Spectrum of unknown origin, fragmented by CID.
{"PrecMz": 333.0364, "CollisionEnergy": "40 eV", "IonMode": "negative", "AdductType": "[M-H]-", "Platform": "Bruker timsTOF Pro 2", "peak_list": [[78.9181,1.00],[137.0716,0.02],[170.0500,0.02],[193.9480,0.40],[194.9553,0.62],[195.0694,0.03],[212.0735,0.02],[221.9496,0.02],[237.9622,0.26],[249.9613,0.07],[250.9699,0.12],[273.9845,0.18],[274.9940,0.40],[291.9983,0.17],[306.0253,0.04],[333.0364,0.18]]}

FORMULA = C14H15BrN4O
SMILES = NCC12CC(CN1C(=O)c1cc(Br)cc3[nH]cnc13)C2
